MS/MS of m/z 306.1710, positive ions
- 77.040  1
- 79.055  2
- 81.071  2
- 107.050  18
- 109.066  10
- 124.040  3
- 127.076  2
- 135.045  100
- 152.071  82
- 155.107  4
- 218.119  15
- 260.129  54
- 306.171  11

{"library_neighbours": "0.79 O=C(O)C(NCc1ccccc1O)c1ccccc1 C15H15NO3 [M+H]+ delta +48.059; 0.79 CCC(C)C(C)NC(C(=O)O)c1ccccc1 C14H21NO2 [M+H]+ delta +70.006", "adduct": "[M+H]+", "formula": "C17H23NO4", "precursor_ion": "C17H24NO4+", "fragments": "260.129 C15H18NO3+, 218.119 C13H16NO2+, 152.071 C8H10NO2+, 135.045 C8H7O2+, 107.050 C7H7O+", "smiles": "CCOC(=O)CC1(NC(=O)c2ccoc2C2CC2)CCCC1", "name": "ethyl 2-[1-(2-cyclopropylfuran-3-amido)cyclopentyl]acetate", "instrument": "Bruker timsTOF Pro 2", "collision_energy": "20 eV", "ccs": "173.4"}
